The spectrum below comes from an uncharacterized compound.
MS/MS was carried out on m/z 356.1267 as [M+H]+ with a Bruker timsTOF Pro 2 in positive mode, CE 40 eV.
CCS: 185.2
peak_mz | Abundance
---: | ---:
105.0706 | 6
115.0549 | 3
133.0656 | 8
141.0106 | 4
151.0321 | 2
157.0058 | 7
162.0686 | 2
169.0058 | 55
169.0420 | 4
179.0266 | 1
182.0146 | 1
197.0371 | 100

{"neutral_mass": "355.1187", "precursor_ion": "C17H23ClNO5+", "fragments": "197.0371 C10H10ClO2+; 169.0058 C8H6ClO2+; 157.0058 C7H6ClO2+; 133.0656 C9H9O+; 105.0706 C8H9+", "formula": "C17H22ClNO5", "rdbe": "7", "groups": "carboxylic acid; secondary amine; benzene ring; aryl chloride", "smiles": "C1(CC(=O)O)(NCc2cc(Cl)c3c(c2)OCCCO3)CCOCC1"}
